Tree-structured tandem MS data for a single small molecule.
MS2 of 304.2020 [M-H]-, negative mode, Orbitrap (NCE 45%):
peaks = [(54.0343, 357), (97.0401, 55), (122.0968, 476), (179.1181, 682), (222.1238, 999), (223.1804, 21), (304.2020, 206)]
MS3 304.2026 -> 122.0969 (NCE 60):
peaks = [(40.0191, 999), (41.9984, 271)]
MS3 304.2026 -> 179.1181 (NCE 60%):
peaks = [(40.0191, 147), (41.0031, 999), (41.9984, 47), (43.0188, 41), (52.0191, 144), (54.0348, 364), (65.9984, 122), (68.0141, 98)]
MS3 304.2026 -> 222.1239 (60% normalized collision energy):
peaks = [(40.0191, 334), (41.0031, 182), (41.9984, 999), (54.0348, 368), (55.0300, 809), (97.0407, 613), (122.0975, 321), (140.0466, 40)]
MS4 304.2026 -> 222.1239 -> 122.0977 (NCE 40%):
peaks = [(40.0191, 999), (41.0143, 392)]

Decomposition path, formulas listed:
C17H26N3O2- -(C7H11NO)-> C10H15N2O-
C17H26N3O2- -(C6H10)-> C11H16N3O2-
{"formula": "C17H27N3O2", "smiles": "CNc1cc(=O)n(C2CCCCC2)c(=O)n1C1CCCCC1"}
